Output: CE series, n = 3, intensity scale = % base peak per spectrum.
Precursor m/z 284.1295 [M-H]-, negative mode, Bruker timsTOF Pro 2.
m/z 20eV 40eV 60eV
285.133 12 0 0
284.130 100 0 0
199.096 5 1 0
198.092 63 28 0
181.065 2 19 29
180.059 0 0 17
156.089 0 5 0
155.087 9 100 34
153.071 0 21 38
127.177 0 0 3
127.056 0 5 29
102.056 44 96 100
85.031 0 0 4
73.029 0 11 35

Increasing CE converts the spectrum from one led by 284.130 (C17H18NO3-) to one led by 102.056 (C4H8NO2-).
1. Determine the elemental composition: C17H19NO3
2. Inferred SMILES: CC(CNC(=O)CCc1ccc2ccccc2c1)C(=O)O
